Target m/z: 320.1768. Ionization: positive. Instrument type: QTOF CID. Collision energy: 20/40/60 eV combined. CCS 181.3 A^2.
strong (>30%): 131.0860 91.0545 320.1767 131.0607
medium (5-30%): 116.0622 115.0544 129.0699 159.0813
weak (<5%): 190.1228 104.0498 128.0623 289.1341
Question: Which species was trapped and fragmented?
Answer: [M+H]+
Question: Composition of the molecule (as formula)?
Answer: C20H21N3O
Question: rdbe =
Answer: 12
Question: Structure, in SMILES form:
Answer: Cc1cccc(C2(C(=O)N(C)Cc3nc4ccccc4[nH]3)CC2)c1
